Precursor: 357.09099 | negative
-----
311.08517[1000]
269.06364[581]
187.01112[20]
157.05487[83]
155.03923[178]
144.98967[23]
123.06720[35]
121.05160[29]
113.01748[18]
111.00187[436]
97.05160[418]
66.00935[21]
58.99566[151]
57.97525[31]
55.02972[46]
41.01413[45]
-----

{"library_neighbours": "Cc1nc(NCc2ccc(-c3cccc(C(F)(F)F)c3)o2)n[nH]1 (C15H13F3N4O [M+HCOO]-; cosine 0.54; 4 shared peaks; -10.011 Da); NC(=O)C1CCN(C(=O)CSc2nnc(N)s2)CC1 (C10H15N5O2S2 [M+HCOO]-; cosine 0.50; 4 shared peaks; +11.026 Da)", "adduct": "[M+HCOO]-", "formula": "C10H16N8S2", "fragments": "311.08517 C10H15N8S2-; 269.06364 C9H13N6S2-; 111.00187 C4H3N2S-", "class": "Organoheterocyclic compounds > Azoles > Thiazoles", "groups": "nitrile; guanidine; thioether; thiazole", "name": "Tiotidine", "smiles": "CN=C(NC#N)NCCSCc1csc(N=C(N)N)n1", "instrument": "Orbitrap ID-X", "collision_energy": "stepped or merged NCE 15/20/60"}
